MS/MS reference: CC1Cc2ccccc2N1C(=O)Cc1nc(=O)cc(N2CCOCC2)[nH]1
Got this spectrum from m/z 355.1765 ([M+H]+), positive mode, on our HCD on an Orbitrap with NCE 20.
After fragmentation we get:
- Abundant: 222.0876, 355.1763
- Less abundant: 134.0965
- Low abundance: 160.0758, 212.1033
